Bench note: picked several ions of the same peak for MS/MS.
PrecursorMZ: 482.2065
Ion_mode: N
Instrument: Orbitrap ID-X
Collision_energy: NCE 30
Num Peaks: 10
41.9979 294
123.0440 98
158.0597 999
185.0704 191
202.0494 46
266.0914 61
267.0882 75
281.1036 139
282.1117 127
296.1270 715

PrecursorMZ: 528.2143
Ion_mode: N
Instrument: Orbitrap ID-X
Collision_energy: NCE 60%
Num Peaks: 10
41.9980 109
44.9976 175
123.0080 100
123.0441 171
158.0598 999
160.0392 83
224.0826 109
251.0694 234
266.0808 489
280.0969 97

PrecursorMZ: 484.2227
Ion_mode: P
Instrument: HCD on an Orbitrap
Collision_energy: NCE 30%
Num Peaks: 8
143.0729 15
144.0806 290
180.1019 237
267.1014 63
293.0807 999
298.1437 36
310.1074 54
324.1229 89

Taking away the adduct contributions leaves 483.2138 from 482.2065 as [M-H]-, 483.2161 from 528.2143 as [M+HCOO]-, 483.2154 from 484.2227 as [M+H]+.
Q: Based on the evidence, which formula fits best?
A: C29H29N3O4
Q: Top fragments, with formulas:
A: from the [M+HCOO]- precursor, 280.0969 C17H14NO3-, 41.9980 CNO-
Q: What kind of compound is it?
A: Isoquinolines and derivatives / Isoquinolones and derivatives
Q: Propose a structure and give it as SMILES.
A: COc1ccc(C2C(C(=O)NCCc3c[nH]c4ccccc34)c3ccccc3C(=O)N2C)cc1OC
